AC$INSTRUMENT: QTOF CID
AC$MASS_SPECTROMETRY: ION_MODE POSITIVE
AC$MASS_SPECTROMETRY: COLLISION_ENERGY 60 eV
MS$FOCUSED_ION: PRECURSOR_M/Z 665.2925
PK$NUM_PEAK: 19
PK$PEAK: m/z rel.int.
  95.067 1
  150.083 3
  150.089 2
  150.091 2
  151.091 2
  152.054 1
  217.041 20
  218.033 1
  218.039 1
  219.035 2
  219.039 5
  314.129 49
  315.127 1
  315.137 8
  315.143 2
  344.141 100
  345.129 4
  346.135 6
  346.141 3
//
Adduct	[2M+Na]+
Formula	C16H23N3O2S
Rdbe	7
Smiles	Cc1cnc(C(NC(=O)N2CCC3(CCO3)CC2)C2CC2)s1
